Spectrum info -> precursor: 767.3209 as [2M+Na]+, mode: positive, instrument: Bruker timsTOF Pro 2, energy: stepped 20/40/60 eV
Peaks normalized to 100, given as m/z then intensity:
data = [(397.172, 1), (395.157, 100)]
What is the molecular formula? C18H23F3N2O3. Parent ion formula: C36H46F6N4NaO6+.
